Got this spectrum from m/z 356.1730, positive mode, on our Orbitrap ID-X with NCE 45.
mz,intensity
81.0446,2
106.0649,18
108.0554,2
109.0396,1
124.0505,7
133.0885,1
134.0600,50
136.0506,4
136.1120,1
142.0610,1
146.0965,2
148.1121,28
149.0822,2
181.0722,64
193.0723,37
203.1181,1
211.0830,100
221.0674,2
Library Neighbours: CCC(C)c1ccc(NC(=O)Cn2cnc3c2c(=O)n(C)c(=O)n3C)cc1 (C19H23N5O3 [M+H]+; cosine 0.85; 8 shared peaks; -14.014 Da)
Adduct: [M+H]+
Candidate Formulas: C15H28ClF2N3S (-0.9 ppm), C13H24F3N5OS (+1.0 ppm), C11H27ClN7O2P (+1.4 ppm), C18H21N5O3 (+3.6 ppm), C18H29NO2S2 (+4.9 ppm); 22 CHNOPSFCl formulas within 5 ppm
Formula: C18H21N5O3
Fragments: 193.0723 C8H9N4O2+; 181.0722 C7H9N4O2+; 134.0600 C8H8NO+
Smiles: CC(C)c1ccc(NC(=O)Cn2cnc3c2c(=O)n(C)c(=O)n3C)cc1
